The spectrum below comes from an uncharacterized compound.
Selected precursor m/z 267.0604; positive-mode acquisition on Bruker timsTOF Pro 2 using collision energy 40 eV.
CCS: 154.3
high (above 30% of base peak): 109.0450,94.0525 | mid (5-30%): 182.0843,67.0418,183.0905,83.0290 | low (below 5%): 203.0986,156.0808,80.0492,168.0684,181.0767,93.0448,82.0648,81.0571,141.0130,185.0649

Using [M+H]+, the arithmetic 267.0604 - 1.0073 gives 266.0531 Da for M.
38 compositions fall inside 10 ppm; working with C12H11FN2O2S (+2.2 ppm; RDBE 8).
Observed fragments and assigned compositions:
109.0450 C7H6F+, loss of C5H6N2O2S; fluorobenzyl
94.0525 C5H6N2+, loss of C7H6FO2S
80.0492 C5H6N+, loss of C7H6FNO2S
Fragment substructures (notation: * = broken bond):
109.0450 *Cc1ccc(F)cc1
94.0525 *Nc1cccnc1
80.0492 *c1cccnc1
Pretty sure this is c1cc(CS(=O)(=O)Nc2cccnc2)ccc1F - formula checks out as C12H11FN2O2S.
